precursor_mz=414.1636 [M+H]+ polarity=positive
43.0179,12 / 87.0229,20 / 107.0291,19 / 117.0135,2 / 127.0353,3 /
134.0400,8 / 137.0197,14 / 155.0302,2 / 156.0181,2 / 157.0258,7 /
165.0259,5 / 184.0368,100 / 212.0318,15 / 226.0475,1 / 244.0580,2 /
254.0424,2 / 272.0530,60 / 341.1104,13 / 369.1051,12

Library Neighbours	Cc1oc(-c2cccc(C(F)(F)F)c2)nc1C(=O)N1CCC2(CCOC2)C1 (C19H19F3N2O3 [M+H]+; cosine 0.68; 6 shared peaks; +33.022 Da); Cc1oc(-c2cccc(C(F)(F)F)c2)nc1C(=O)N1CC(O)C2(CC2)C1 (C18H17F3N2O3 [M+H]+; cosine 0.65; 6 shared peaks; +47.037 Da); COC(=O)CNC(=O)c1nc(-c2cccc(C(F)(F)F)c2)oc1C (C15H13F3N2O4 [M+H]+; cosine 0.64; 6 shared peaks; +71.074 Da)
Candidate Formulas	C19H22F3N3O4 (+0.2 ppm), C15H24N7O5P (-3.2 ppm), C17H27F3NO5P (-3.8 ppm), C26H24NO2P (+4.5 ppm); 70 CHNOPSFCl formulas within 5 ppm
Formula	C19H22F3N3O4
Smiles	COCCN(CC(=O)N(C)C)C(=O)c1nc(-c2cccc(C(F)(F)F)c2)oc1C
Instrument	Orbitrap ID-X, MSn scans merged into one pseudo-MS2
Collision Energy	merged NCE 15/20/40/60
